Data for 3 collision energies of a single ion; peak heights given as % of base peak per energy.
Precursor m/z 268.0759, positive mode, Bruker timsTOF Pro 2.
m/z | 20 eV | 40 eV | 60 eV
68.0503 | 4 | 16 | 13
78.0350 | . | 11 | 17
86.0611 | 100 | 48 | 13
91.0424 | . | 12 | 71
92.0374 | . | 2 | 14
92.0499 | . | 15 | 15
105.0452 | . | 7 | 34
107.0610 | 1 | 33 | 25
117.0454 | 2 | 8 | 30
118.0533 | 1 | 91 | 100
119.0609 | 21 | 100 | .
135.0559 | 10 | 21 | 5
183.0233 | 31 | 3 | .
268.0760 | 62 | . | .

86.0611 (C4H8NO+) dominates at low energy and 118.0533 (C7H6N2+) at high energy.
Question: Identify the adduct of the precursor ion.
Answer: [M+H]+
Question: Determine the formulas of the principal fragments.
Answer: 183.0233 C7H7N2O2S+, 119.0609 C7H7N2+, 118.0533 C7H6N2+, 117.0454 C7H5N2+, 105.0452 C6H5N2+, 92.0499 C6H6N+, 91.0424 C6H5N+, 86.0611 C4H8NO+
Question: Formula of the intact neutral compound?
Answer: C11H13N3O3S
Question: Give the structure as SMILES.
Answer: Cc1ncc(S(=O)(=O)N2CCC(O)C2)cc1C#N
Question: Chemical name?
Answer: 5-{[(3R)-3-hydroxypyrrolidin-1-yl]sulfonyl}-2-methylpyridine-3-carbonitrile
